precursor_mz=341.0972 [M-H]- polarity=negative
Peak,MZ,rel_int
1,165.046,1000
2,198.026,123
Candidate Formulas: C18H18N2O3S (+1.9 ppm), C12H18ClF3N4O2 (-7.5 ppm), C11H19FN2O9 (-8.7 ppm); 88 CHNOPSFCl formulas within 10 ppm
Formula: C18H18N2O3S
Fragments: 198.026 C11H6N2S-
Smiles: N#Cc1cc(-c2ccccc2)sc1NC(=O)COCC1CCCO1
Name: N-(3-cyano-5-phenylthiophen-2-yl)-2-[(oxolan-2-yl)methoxy]acetamide
Instrument: Bruker timsTOF Pro 2
Collision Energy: 60 eV
Ccs: 185.4
